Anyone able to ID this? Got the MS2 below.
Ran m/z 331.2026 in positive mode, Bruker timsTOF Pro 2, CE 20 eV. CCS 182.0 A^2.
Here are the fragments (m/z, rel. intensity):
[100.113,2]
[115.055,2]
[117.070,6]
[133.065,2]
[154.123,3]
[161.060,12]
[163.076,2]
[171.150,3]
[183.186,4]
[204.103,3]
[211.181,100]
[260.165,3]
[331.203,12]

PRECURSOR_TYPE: [M+H]+
Formula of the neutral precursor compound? C19H26N2O3
SMILES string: CC(C)CN1CCN(C(=O)c2ccccc2OC2CC2)C(C)C1=O
